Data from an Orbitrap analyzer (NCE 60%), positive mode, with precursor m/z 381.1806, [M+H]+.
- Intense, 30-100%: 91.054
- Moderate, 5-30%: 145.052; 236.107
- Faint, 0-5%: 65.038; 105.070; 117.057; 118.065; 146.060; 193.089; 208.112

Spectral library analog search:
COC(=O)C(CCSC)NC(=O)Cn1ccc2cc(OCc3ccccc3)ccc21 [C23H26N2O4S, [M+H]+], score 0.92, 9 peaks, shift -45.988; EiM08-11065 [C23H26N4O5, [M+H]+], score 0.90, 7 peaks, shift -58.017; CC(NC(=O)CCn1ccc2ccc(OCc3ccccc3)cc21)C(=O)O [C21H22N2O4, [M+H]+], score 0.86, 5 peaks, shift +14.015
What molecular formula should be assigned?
C22H24N2O4
Major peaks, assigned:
236.107 C16H14NO+; 145.052 C9H7NO+; 91.054 C7H7+
What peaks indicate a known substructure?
91.054 = benzyl/tropylium
Q: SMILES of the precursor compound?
CC(C)C(NC(=O)Cn1ccc2cc(OCc3ccccc3)ccc21)C(=O)O
